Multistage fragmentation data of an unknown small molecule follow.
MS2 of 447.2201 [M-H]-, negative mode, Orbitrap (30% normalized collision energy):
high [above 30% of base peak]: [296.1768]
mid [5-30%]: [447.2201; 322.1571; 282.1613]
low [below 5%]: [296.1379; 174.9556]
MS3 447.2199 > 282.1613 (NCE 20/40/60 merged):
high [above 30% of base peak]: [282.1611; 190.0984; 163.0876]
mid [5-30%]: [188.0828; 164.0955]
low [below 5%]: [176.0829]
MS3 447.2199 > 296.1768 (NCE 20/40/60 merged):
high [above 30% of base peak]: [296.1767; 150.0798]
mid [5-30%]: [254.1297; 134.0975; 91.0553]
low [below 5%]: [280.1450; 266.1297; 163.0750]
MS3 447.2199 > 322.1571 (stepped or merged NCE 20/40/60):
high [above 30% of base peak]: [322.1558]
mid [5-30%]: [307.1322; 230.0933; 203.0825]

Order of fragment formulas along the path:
C26H28FN4O2- -(C9H8FNO)-> C17H20N3O-
C26H28FN4O2- -(C8H6FNO)-> C18H22N3O-
C26H28FN4O2- -(C7H8FN)-> C19H20N3O2-
formula	C26H29FN4O2
smiles	CC(C)c1nc2c(c(=O)n1CC(=O)NCc1ccc(F)cc1)CCN(Cc1ccccc1)C2
